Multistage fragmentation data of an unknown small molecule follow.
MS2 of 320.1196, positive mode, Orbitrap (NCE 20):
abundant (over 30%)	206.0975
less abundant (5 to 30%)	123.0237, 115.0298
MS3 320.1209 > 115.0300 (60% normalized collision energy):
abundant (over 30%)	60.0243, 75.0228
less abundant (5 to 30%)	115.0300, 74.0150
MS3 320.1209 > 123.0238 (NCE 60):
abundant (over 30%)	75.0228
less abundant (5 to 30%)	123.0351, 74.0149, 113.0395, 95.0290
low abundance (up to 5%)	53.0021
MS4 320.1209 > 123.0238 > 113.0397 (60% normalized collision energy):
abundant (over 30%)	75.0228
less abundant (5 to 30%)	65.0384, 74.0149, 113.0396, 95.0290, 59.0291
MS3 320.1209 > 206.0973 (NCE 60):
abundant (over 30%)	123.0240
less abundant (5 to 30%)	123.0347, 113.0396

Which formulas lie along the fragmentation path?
C16H16F2N3O2+ -(C12H12FNO)-> C4H4FN2O+
C16H16F2N3O2+ -(C9H12FN3O)-> C7H4FO+
C16H16F2N3O2+ -(C4H3FN2O)-> C12H13FNO+
Give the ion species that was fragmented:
[M+H]+
What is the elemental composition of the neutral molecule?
C16H15F2N3O2
Best-matching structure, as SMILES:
O=C(c1ccccc1F)N1CCC(Oc2ncc(F)cn2)CC1
